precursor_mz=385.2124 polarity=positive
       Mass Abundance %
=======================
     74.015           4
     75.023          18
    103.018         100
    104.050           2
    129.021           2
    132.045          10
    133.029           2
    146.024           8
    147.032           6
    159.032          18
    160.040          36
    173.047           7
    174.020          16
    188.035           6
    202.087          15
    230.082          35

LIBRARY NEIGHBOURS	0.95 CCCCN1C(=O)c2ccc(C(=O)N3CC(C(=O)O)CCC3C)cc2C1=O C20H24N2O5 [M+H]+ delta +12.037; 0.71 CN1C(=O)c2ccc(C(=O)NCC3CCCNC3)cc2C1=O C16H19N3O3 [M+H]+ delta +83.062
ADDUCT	[M+H]+
FORMULA	C22H28N2O4
FRAGMENTS	230.082 C13H12NO3+, 202.087 C12H12NO2+, 174.020 C9H4NO3+, 160.040 C9H6NO2+, 159.032 C9H5NO2+, 132.045 C8H6NO+, 103.018 C7H3O+, 75.023 C6H3+
SMILES	CCCCN1C(=O)c2ccc(C(=O)N3CCC(C4CCOC4)CC3)cc2C1=O
INSTRUMENT	Bruker timsTOF Pro 2
COLLISION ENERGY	60 eV
CCS	206.9
